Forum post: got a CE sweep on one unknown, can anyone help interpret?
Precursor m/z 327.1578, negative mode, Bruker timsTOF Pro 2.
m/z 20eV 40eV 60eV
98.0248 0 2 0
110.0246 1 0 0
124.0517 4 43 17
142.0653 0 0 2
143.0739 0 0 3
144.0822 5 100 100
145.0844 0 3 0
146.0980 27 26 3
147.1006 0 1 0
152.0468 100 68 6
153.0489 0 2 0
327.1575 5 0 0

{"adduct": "[M-H]-", "fragments": "146.0980 C10H12N-, 144.0822 C10H10N-", "formula": "C16H20N6O2", "smiles": "Cc1cc2c(cc1C)N(C(=O)C(C)NC(=O)Cn1cnnn1)CC2"}
